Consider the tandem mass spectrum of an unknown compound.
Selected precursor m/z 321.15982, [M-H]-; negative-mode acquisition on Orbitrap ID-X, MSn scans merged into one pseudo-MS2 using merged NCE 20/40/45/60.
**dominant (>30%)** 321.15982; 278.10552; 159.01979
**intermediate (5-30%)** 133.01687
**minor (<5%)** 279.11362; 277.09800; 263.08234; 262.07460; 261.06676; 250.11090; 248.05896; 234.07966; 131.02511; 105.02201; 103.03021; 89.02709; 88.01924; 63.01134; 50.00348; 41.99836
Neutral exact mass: 322.1681. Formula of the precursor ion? C20H21N2O2-. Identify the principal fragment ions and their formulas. 279.11362 C17H15N2O2-; 278.10552 C17H14N2O2-; 159.01979 C8H3N2O2-. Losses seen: C3H6 (propene) to 279.11362. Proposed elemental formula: C20H22N2O2. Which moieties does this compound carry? phenol, benzene ring, pyrimidine. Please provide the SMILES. CC(C)c1ccc(-c2nc(=O)n(C(C)C)c3ccc(O)cc23)cc1.
